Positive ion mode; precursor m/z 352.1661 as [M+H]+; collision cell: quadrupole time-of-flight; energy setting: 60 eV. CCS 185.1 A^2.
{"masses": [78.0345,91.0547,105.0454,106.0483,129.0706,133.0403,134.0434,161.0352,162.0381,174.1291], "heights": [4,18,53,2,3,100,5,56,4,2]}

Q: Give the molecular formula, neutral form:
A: C20H21N3O3
Q: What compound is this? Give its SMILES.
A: O=C(c1ccc2[nH]c(=O)[nH]c2c1)N1CCCC1(CO)Cc1ccccc1
